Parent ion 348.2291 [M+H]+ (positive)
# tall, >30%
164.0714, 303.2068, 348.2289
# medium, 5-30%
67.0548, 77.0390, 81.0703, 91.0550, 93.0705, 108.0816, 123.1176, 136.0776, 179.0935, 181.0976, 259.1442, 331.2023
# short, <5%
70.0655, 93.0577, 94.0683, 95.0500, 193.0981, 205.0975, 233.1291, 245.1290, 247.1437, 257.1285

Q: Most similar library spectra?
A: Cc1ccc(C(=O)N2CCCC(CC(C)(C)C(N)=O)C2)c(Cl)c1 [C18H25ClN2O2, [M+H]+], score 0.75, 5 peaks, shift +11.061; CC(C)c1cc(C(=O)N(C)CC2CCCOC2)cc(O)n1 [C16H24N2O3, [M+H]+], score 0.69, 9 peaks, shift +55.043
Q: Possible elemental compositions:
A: C19H29N3O3 (+2.7 ppm), C14H30ClN7O (+5.1 ppm), C17H28F3N3O (+9.7 ppm); 20 CHNOPSFCl formulas within 10 ppm
Q: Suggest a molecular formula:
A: C19H29N3O3
Q: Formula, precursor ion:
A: C19H30N3O3+
Q: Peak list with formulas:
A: 303.2068 C18H27N2O2+; 164.0714 C9H10NO2+; 136.0776 C8H10NO+
Q: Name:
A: 3-{1-[2-hydroxy-6-(propan-2-yl)pyridine-4-carbonyl]piperidin-3-yl}-2,2-dimethylpropanamide
Q: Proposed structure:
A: c1c(C(=O)N2CCCC(CC(C)(C)C(N)=O)C2)cc(O)nc1C(C)C
Q: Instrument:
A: Bruker timsTOF Pro 2
Q: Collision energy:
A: stepped 20/40/60 eV
Q: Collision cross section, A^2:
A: 186.2
